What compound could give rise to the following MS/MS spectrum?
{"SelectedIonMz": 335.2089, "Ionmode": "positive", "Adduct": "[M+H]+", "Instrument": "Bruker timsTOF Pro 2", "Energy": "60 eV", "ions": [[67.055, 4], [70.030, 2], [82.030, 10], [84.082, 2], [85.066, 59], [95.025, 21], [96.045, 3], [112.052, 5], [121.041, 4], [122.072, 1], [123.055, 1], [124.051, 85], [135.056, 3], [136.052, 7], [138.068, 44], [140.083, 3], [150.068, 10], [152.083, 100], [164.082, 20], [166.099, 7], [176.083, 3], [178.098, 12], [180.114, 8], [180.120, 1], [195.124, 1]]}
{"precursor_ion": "C17H27N4O3+", "fragments": "152.083 C7H10N3O+; 124.051 C5H6N3O+; 85.066 C5H9O+", "formula": "C17H26N4O3", "rdbe": "7", "groups": "amide, aniline nitrogen, pyrimidine", "smiles": "CCOc1ccnc(N2CCCN(C(=O)C3CCCCO3)CC2)n1", "name": "1-(4-ethoxypyrimidin-2-yl)-4-(oxane-2-carbonyl)-1,4-diazepane"}
